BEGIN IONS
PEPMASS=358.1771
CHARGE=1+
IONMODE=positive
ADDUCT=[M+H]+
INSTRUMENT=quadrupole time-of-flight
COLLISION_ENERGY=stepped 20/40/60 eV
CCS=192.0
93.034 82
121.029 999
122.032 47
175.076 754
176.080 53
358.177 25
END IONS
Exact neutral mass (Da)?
357.1689
Parent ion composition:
C19H24N3O4+
Fragmentation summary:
175.076 C11H11O2+, 121.029 C7H5O2+, 93.034 C6H5O+
What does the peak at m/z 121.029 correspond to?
C7H5O2+
Proposed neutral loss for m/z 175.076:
C8H13N3O2
Chemical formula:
C19H23N3O4
What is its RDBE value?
10
Groups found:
amide, methoxy, benzene ring, pyrrolidine
Proposed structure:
COC1CC(c2nnc(C)o2)N(C(=O)c2ccc(OCC3CC3)cc2)C1
